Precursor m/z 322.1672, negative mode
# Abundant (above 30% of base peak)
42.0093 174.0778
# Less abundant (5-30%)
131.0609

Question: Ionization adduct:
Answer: [M-H]-
Question: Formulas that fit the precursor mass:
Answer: C18H21N5O (-0.4 ppm), C18H29NS2 (+1.0 ppm), C15H30FNOS2 (-2.5 ppm); 11 CHNOPSFCl formulas within 5 ppm
Question: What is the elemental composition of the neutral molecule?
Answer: C18H21N5O
Question: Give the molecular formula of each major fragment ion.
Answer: 174.0778 C8H8N5-
Question: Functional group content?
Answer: alcohol; benzene ring
Question: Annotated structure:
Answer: Cc1ccc(-n2nnnc2NCC(O)c2cc(C)cc(C)c2)cc1
Question: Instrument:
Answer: Orbitrap ID-X
Question: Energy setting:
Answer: NCE 30%
